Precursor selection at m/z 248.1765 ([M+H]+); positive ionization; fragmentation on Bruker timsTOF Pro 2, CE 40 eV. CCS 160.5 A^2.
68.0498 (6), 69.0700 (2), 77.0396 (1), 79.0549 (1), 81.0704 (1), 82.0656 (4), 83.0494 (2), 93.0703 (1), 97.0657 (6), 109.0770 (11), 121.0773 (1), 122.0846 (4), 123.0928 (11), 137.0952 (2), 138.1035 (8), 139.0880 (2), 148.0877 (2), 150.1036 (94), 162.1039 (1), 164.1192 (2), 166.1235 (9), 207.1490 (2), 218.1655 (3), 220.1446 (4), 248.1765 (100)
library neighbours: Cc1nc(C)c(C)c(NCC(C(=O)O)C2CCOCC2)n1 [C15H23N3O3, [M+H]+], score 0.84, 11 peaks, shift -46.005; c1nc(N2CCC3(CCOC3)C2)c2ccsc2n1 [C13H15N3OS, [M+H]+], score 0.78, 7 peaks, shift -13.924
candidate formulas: C11H22FN3O2 (-1.5 ppm), C14H21N3O (+3.1 ppm), C12H26NO2P (-3.6 ppm), C13H26ClNO (-4.3 ppm), C7H18FN9 (+9.3 ppm)
formula: C14H21N3O
precursor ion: C14H22N3O+
smiles: Cc1nc(C)c(C)c(N2CCC3(CCOC3)C2)n1
